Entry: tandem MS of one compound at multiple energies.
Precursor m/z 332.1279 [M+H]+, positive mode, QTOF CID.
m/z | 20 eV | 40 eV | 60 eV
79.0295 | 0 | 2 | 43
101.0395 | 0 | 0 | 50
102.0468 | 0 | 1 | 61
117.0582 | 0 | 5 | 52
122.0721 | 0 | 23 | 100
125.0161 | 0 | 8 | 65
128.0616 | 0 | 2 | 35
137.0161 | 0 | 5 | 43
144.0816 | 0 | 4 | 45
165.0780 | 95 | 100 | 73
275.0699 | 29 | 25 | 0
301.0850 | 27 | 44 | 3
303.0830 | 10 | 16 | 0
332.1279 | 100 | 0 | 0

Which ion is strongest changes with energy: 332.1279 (C16H19ClN5O+) at the low end, 122.0721 (C6H8N3+) at the high end.
Fragments	301.0850 C15H14ClN4O+; 275.0699 C13H12ClN4O+; 144.0816 C10H10N+; 137.0161 C8H6Cl+; 128.0616 C10H8+; 125.0161 C7H6Cl+; 122.0721 C6H8N3+; 117.0582 C8H7N+
Formula	C16H18ClN5O
Smiles	CN1CCN(c2ccc(C(N)=O)nn2)CC1c1ccccc1Cl
